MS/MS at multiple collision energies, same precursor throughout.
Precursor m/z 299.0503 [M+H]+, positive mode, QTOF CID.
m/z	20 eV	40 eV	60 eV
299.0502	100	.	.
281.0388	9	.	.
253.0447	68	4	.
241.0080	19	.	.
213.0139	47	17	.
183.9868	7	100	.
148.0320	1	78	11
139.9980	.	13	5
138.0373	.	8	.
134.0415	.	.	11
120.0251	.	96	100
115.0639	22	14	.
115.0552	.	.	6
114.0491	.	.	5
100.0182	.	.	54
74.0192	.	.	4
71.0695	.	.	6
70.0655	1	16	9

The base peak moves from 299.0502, C12H12FN2O4S+, at the lowest energy to 120.0251, C7H3FN+, at the highest.
Anyone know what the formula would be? C12H11FN2O4S
Can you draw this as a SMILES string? c1(S(=O)(=O)N(CC=C)CC(=O)O)cccc(F)c1C#N
